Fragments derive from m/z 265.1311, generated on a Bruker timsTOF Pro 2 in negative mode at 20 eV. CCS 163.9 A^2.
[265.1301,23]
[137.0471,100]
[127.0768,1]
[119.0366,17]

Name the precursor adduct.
[M-H]-
Which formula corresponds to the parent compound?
C12H18N4O3
Canonical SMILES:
OC(=O)CC(CC)(CC)NC(=O)c1nccnc1N
